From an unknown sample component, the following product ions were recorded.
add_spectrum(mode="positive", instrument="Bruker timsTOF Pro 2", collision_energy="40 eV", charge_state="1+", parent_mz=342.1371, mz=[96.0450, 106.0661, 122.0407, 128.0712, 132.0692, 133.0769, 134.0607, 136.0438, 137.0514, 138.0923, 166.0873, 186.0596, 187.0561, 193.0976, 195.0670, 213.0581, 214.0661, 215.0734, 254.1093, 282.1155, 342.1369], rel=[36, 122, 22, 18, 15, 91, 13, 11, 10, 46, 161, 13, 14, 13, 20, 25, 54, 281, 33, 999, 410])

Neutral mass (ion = [M+H]+): 342.1371 - 1.0073 = 341.1298 Da.
Candidates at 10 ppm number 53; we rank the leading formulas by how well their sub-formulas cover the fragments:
C17H16FN5O2 +3.0 ppm, 100%
C10H24N5O4PS +3.4 ppm, 98%
C9H20FN7O4S +4.9 ppm, 97%
C14H17F2N5O3 -0.4 ppm, 96%
C18H20N3O2P +1.5 ppm, 96%
Fragment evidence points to C17H16FN5O2; deviation +3.0 ppm, 12 rings plus double bonds.
The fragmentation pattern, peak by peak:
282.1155 C15H13FN5+, loss of C2H4O2
215.0734 C11H8FN4+, loss of C6H9NO2
Portions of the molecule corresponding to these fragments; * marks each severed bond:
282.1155 *C1CCCN1c1ccc2nnc(-c3ccccc3F)n2n1
215.0734 *c1ccc2nnc(-c3ccccc3F)n2n1
Candidate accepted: COC(=O)C1CCCN1c1ccc2nnc(-c3ccccc3F)n2n1, C17H16FN5O2.
